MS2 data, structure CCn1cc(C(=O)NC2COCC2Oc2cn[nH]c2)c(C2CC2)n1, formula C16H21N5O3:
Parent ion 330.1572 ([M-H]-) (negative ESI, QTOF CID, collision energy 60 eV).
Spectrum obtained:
[82.018 100]
[97.041 3] [C4H5N2O-]
[107.062 2] [C6H7N2-]
[160.051 5] [C8H6N3O-]
[174.067 5] [C9H8N3O-]
CCS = 181.4
